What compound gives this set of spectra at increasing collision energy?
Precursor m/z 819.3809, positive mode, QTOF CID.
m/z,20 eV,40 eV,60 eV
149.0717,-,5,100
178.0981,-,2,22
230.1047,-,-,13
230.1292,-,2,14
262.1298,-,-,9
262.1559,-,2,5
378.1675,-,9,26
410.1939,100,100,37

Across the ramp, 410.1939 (C20H24N7O3+) is the base peak at the low end and 149.0717 (C8H9N2O+) at the high end.
{"adduct": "[2M+H]+", "fragments": "410.1939 C20H24N7O3+, 378.1675 C19H20N7O2+, 230.1292 C13H16N3O+, 230.1047 C11H12N5O+, 178.0981 C9H12N3O+, 149.0717 C8H9N2O+", "formula": "C20H23N7O3", "smiles": "COC1(c2nc(-c3cnccn3)no2)CCN(C(=O)c2[nH]nc3c2CCCC3)CC1"}
